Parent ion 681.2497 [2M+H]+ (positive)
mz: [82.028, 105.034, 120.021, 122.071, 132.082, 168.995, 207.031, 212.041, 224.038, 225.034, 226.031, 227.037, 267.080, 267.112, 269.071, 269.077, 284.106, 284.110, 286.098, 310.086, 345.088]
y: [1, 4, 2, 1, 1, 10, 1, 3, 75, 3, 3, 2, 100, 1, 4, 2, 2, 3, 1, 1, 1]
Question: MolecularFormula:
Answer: C14H20N4O4S
Question: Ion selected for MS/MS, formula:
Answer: C28H41N8O8S2+
Question: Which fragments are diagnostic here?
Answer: 105.034 = benzoyl
Question: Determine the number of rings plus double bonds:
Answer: 7
Question: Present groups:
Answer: amide; sulfonamide; urea; benzene ring
Question: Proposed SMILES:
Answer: C=CCNS(=O)(=O)c1cccc(C(=O)NCCNC(=O)NC)c1
Question: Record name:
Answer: N-{2-[(methylcarbamoyl)amino]ethyl}-3-[(prop-2-en-1-yl)sulfamoyl]benzamide
Question: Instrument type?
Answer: Bruker timsTOF Pro 2
Question: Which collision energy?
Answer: 60 eV
Question: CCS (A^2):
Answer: 238.6
